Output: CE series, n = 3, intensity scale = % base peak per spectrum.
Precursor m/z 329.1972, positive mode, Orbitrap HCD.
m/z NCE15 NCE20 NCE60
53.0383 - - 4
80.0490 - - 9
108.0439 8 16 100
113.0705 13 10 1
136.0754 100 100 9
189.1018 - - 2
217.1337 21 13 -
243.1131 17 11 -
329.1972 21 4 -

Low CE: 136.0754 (C8H10NO+) most intense. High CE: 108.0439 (C6H6NO+) most intense.
Identify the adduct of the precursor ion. [M+H]+
Which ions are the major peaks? 136.0754 C8H10NO+, 113.0705 C5H9N2O+, 108.0439 C6H6NO+
What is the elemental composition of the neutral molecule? C18H24N4O2
Proposed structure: C1CN(Cc2ccc(OCC)nc2)CCN1C(=O)c1cccn1C
State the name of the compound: 1-[(6-ETHOXYPYRIDIN-3-YL)METHYL]-4-(1-METHYL-1H-PYRROLE-2-CARBONYL)PIPERAZINE
